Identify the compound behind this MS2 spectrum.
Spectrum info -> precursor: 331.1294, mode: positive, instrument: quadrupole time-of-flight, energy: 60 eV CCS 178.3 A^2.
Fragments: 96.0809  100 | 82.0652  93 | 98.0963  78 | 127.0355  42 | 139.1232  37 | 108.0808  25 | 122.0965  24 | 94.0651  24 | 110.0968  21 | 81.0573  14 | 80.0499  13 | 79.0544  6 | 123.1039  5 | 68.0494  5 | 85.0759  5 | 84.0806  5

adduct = [M+H]+
formula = C15H20F2N2O2S
groups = tertiary amine, sulfonamide, benzene ring, pyrrolidine
smiles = CN1CCC2(CCN(S(=O)(=O)c3ccc(C(F)F)cc3)C2)C1
